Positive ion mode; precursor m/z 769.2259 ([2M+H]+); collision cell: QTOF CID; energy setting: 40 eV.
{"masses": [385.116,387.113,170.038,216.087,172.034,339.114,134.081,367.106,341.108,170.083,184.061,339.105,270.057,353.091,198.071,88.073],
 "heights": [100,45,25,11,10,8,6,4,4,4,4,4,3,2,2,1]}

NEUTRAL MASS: 384.1088
PRECURSOR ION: C34H43Cl2N4O12+
FRAGMENTS: 385.116 C17H22ClN2O6+, 367.106 C17H20ClN2O5+, 216.087 C9H14NO5+, 170.038 C8H9ClNO+, 134.081 C5H12NO3+
FORMULA: C17H21ClN2O6
RDBE: 8
GROUPS: carboxylic acid, amide, lactam, methoxy, benzene ring, aryl chloride
SMILES: COCC(C)(NC(=O)C1CC(=O)N(c2cc(Cl)ccc2OC)C1)C(=O)O
